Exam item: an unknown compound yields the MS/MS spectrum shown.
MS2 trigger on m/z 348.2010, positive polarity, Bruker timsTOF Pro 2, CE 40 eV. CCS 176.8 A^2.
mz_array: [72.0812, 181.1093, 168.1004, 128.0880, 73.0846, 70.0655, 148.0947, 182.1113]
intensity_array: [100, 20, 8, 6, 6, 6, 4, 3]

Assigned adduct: [M+H]+. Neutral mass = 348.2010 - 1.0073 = 347.1937 Da.
25 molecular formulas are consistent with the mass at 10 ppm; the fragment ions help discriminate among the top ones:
C15H24F3N5O +1.2 ppm, 96%
C17H27F2NO4 +8.4 ppm, 96%
C14H26FN5O4 -9.1 ppm, 96%
C13H26FN7OS +9.7 ppm, 96%
The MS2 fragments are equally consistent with C15H24F3N5O and with C17H27F2NO4; C15H24F3N5O is the formula (+1.2 ppm, RDBE 5).
Sub-formulas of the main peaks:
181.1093 C8H13N4O+, loss of C7H12F3N
168.1004 C7H13F3N+, loss of C8H12N4O
148.0947 C7H12F2N+, loss of C8H13FN4O
128.0880 C7H11FN+, loss of C8H14F2N4O
72.0812 C4H10N+, loss of C11H15F3N4O
70.0655 C4H8N+, loss of C11H17F3N4O; pyrrolinium (proline/pyrrolidine immonium)
Annotation: CN(C)CCn1ccc(NC(=O)N2CCC(C(F)(F)F)C2(C)C)n1, C15H24F3N5O
